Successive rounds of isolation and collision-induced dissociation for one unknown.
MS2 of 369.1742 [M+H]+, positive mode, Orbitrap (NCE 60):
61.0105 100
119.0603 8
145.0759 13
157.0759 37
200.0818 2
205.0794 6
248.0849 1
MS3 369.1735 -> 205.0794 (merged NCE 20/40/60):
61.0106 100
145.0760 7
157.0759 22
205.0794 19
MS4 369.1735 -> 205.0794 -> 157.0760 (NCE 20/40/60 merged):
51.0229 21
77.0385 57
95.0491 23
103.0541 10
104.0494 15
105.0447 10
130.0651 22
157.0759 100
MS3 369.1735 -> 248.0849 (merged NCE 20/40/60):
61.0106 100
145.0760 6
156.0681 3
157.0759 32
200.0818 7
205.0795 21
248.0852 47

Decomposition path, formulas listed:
C20H25N4OS+ -(C9H12N2O)-> C11H13N2S+ -(CH4S)-> C10H9N2+
C20H25N4OS+ -(C8H11N)-> C12H14N3OS+
Anyone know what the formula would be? C20H24N4OS. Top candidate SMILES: CSCCC(NC(=O)NCCc1ccccc1)c1nc2ccccc2[nH]1.
